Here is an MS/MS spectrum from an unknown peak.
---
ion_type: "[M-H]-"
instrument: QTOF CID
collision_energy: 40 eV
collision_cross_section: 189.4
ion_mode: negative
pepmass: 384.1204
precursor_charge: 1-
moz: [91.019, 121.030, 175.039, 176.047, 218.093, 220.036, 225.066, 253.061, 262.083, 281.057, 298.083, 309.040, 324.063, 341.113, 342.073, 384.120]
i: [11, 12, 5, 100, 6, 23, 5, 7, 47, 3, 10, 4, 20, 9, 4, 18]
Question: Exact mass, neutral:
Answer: 385.1274
Question: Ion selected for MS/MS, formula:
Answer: C19H18N3O6-
Question: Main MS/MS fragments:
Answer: 324.063 C16H10N3O5-; 262.083 C12H12N3O4-; 220.036 C9H6N3O4-; 176.047 C8H6N3O2-; 121.030 C7H5O2-
Question: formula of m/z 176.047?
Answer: C8H6N3O2-
Question: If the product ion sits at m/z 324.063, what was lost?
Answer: C3H8O
Question: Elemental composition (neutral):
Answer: C19H19N3O6
Question: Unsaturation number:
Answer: 12
Question: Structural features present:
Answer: ester, aniline nitrogen, benzene ring, pyrimidine
Question: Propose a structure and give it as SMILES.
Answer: C(C)(C)OC(=O)C1=C(C)Nc2[nH]c(=O)[nH]c(=O)c2C1c1ccc2c(c1)OCO2
Question: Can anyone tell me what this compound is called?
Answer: propan-2-yl 5-(1,3-dioxaindan-5-yl)-7-methyl-2,4-dioxo-1H,2H,3H,4H,5H,8H-pyrido[2,3-d]pyrimidine-6-carboxylate
